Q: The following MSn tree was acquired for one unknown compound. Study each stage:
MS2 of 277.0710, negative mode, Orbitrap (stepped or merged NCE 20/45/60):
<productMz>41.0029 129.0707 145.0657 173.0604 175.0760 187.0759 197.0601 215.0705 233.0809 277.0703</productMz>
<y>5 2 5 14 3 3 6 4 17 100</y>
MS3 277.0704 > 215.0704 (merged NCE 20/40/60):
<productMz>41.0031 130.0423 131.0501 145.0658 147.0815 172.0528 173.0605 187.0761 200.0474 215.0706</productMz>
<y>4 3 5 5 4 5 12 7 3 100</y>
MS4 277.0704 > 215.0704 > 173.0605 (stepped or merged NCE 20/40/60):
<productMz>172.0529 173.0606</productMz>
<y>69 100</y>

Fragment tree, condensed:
C14H13O6- -(CH2O3)-> C13H11O3- -(C2H2O)-> C11H9O2-
How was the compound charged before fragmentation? [M-H]-. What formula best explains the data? C14H14O6. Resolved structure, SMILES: CC12CC(O)C(O)C=C1c1cc(O)cc(O)c1C(=O)O2.
